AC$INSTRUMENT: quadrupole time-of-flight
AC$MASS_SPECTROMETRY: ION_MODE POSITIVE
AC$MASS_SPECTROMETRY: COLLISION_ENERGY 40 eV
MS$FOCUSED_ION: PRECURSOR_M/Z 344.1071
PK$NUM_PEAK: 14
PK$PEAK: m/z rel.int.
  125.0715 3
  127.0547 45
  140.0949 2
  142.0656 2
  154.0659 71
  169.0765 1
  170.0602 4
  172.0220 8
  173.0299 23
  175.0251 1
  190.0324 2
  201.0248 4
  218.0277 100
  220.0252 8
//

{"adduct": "[M+H]+", "formula": "C17H17N3O3S", "smiles": "CC(C)(C)c1noc(CN2c3cccc4cccc(c34)S2(=O)=O)n1"}
